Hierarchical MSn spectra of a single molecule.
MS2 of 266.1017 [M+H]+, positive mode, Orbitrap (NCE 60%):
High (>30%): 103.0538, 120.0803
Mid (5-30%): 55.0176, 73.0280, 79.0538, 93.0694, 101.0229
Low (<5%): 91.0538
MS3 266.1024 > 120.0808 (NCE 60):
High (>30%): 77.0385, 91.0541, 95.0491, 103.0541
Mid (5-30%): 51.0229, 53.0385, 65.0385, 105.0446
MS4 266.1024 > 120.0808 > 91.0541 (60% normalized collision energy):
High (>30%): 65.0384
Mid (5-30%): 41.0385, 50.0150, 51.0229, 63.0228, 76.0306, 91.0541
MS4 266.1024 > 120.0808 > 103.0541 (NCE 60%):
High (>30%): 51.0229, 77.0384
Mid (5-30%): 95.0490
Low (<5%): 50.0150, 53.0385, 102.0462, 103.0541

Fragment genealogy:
C13H16NO5+ -(C5H6O5)-> C8H10N+ -(CH3N)-> C7H7+
C13H16NO5+ -(C5H6O5)-> C8H10N+ -(H3N)-> C8H7+
Empirical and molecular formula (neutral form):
C13H15NO5
Which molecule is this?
Succinic acid L-phenylalanine
Can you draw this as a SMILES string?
O=C(O)CCC(=O)NC(Cc1ccccc1)C(=O)O
